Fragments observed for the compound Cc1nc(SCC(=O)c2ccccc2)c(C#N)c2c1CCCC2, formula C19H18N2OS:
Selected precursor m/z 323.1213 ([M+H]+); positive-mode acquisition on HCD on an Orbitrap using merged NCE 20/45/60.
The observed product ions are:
91.0541 (28, C7H7+), 95.0490 (7), 105.0333 (34, C7H5O+), 203.0637 (10, C11H11N2S+), 204.0716 (10, C11H12N2S+), 217.0794 (20, C12H13N2S+), 218.0872 (26, C12H14N2S+), 323.1212 (100, C19H19N2OS+)
